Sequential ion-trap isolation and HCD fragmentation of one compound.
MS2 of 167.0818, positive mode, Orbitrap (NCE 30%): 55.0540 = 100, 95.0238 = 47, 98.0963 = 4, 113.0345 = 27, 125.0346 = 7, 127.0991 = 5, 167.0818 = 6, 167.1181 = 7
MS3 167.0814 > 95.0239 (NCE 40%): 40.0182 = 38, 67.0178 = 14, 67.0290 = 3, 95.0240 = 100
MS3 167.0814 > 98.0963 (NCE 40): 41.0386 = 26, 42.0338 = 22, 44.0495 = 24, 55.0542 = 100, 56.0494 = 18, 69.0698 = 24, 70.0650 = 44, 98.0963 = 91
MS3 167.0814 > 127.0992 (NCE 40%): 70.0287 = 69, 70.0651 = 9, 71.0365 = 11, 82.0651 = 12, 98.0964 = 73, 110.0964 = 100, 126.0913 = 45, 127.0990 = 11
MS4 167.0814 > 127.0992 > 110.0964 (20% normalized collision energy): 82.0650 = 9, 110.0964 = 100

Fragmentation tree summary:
C8H11N2O2+ -(C4H8O)-> C4H3N2O+
Q: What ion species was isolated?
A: [M+H]+
Q: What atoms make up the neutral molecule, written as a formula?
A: C8H10N2O2
Q: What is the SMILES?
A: O=C(O)c1ccnn1CC1CC1
Q: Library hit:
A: 1-(cyclopropylmethyl)-1H-pyrazole-5-carboxylic acid
